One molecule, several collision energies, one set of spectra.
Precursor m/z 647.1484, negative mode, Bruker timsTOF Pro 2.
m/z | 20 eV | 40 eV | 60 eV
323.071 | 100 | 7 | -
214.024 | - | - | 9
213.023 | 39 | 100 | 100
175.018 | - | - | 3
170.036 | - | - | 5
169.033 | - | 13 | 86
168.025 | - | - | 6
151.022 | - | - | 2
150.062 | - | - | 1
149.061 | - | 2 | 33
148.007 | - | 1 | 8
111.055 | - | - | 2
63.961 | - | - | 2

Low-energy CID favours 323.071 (C14H15N2O5S-), whereas high-energy CID favours 213.023 (C9H9O4S-).
Adduct	[2M-H]-
Fragments	323.071 C14H15N2O5S-, 213.023 C9H9O4S-, 169.033 C8H9O2S-, 149.061 C9H9O2-
Formula	C14H16N2O5S
Smiles	CCc1oncc1NS(=O)(=O)c1cc(C)c(C)c(C(=O)O)c1
